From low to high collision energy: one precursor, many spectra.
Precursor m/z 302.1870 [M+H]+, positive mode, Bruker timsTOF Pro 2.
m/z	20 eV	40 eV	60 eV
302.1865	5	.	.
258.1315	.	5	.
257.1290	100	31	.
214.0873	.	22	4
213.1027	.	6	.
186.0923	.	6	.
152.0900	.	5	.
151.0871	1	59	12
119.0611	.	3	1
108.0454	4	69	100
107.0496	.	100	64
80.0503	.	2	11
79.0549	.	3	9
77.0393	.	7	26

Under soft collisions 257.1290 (C15H17N2O2+) leads; under hard collisions 108.0454 (C6H6NO+) leads.
FORMULA	C17H23N3O2
SMILES	CN(C)CCN(Cc1cccc(O)c1)C(=O)c1ccn(C)c1
